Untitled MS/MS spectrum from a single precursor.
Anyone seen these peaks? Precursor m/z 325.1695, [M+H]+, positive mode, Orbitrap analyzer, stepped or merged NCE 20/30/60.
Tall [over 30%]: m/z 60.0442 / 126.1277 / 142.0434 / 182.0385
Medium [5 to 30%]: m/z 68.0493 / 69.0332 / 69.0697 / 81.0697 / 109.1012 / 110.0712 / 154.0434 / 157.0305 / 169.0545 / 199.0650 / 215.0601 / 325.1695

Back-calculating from [M+H]+, 325.1695 - 1.0073 yields a neutral mass of 324.1622 Da.
formula_candidates=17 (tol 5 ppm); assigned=C15H24N4O2S; error=+0.7 ppm; rdbe=6
Fragment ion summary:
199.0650 C7H11N4OS+, loss of C8H14O
182.0385 C7H8N3OS+, loss of C8H17NO
154.0434 C6H8N3S+, loss of C9H17NO2
142.0434 C5H8N3S+, loss of C10H17NO2
126.1277 C8H16N+, loss of C7H9N3O2S
109.1012 C8H13+, loss of C7H12N4O2S
81.0697 C6H9+, loss of C9H16N4O2S
69.0697 C5H9+, loss of C10H16N4O2S
60.0442 C2H6NO+, loss of C13H19N3OS
Which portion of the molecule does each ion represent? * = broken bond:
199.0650 *NC(=O)C[S+](*)c1n[nH]c(C2CC2)n1
182.0385 *C(=O)C[S+](*)c1n[nH]c(C2CC2)n1
154.0434 *C[S+](*)c1n[nH]c(C2CC2)n1
142.0434 *[S+](*)c1n[nH]c(C2CC2)n1
Note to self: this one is CC1CCCC(NC(=O)C[S+]([O-])c2n[nH]c(C3CC3)n2)C1C, C15H24N4O2S.
